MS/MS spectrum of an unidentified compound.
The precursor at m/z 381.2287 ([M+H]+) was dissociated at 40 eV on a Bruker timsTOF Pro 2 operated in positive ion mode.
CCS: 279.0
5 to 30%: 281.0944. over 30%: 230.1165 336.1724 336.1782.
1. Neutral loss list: C2H7N (dimethylamine or ethylamine) to 336.1724
2. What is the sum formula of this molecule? C22H28N4O2
3. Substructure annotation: amide; tertiary amine; aniline nitrogen; benzene ring; pyridine; piperazine
4. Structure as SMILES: CN(C)Cc1ccc(N2CCN(C(=O)C3CCOc4ccccc43)CC2)nc1
5. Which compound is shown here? ({6-[4-(3,4-dihydro-2H-1-benzopyran-4-carbonyl)piperazin-1-yl]pyridin-3-yl}methyl)dimethylamine
